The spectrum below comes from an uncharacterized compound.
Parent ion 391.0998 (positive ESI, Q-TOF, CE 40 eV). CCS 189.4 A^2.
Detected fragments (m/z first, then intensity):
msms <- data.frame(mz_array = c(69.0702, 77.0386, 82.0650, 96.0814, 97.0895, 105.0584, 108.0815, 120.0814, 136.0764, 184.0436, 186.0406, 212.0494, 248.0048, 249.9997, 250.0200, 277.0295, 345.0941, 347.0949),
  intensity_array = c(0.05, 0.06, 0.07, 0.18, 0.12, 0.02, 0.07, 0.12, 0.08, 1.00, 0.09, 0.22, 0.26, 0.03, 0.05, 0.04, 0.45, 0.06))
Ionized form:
[M+H]+
Give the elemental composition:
C15H22N2O6S2
SMILES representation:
OC(=O)C1CC(C)CN(S(=O)(=O)c2ccc(S(=O)(=O)N(C)C)cc2)C1
